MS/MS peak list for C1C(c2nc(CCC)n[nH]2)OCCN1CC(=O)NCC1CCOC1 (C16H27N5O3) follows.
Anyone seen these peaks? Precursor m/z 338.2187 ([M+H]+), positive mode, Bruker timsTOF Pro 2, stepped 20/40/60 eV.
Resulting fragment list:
mz,intensity,formula
74.0602,3,C3H8NO+
84.0445,4,C4H6NO+
98.0604,7,C5H8NO+
109.0637,4,C7H9O+
138.1031,47,C7H12N3+
167.1296,4,C8H15N4+
179.1294,3,C9H15N4+
181.1458,8,C9H17N4+
185.1284,3,C9H17N2O2+
209.1399,34,C10H17N4O+
213.1238,17,C10H17N2O3+
338.2187,100,C16H28N5O3+
Ion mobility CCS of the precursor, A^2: 183.8
